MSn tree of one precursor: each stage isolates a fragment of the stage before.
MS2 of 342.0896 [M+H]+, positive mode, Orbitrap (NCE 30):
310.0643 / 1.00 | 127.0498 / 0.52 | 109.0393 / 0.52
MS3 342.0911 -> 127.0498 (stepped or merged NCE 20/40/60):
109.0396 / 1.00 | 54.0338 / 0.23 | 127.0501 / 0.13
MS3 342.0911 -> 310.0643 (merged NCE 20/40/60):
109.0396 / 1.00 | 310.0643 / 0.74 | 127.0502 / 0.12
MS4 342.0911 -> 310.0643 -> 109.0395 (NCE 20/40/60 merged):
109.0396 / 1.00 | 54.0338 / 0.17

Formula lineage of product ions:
C17H16N3O3S+ -(CH4O)-> C16H12N3O2S+ -(C11H7NOS)-> C5H5N2O+
Question: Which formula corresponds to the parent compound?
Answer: C17H15N3O3S
Question: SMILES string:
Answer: COC(=O)c1sc(-c2ccccc2)cc1NC(=O)c1ccn(C)n1
